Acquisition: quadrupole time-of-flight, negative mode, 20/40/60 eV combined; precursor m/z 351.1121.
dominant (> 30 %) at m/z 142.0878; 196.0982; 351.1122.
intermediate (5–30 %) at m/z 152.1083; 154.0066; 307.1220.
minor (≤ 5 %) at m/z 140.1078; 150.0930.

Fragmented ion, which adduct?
[M-H]-
How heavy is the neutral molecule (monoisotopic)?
352.1190
Assigned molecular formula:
C17H21ClN2O4
Identify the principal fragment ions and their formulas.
307.1220 C16H20ClN2O2-, 196.0982 C10H14NO3-, 154.0066 C7H5ClNO-, 152.1083 C9H14NO-, 142.0878 C7H12NO2-
2D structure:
O=C(CCNC(=O)c1ccc(Cl)cc1)NC1(C(=O)O)CCCCC1
State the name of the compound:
1-{3-[(4-chlorophenyl)formamido]propanamido}cyclohexane-1-carboxylic acid
